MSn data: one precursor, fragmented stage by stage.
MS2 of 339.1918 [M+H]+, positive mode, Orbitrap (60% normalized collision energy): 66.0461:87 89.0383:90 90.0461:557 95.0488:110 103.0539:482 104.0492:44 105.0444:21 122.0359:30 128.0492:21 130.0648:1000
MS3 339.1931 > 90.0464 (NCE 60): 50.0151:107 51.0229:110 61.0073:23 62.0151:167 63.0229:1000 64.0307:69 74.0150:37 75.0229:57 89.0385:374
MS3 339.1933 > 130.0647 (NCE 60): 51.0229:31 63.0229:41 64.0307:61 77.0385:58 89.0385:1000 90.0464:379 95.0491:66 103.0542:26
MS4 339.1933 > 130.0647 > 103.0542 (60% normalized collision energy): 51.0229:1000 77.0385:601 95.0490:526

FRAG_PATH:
C18H23N6O+ -(C11H17N6O)-> C7H6+
C18H23N6O+ -(C9H15N5O)-> C9H8N+ -(CHN)-> C8H7+
Formula: C18H22N6O
Smiles: OC1CC(Cn2cccn2)CC1NCc1ccc(-n2ccnn2)cc1
